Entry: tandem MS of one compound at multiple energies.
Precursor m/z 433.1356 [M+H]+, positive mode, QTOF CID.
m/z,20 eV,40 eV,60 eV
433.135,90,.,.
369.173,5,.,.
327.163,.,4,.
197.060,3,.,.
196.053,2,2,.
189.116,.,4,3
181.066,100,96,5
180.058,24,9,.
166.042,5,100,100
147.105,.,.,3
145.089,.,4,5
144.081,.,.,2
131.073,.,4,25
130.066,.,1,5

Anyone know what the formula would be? C22H25ClN2O3S. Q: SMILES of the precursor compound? CC(=O)N1CCc2ccc(S(=O)(=O)N3CC(C)(C)c4c(Cl)cccc43)cc2CC1.
